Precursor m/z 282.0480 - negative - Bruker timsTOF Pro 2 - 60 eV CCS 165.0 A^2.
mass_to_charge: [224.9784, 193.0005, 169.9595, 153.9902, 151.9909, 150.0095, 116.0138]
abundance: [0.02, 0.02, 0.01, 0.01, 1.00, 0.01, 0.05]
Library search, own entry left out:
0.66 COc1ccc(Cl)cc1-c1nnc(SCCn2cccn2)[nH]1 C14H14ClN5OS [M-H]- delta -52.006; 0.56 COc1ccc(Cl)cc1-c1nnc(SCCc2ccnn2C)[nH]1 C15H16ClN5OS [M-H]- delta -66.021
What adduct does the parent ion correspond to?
[M-H]-
Candidate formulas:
C12H14ClN3OS (+2.4 ppm), C14H12ClF2NO (-8.0 ppm), C13H9N5OS (+8.8 ppm), C9H9F4N3O3 (-9.6 ppm); 40 CHNOPSFCl formulas within 10 ppm
What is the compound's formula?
C12H14ClN3OS
Please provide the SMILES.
CCCSc1nc(-c2cc(Cl)ccc2OC)n[nH]1
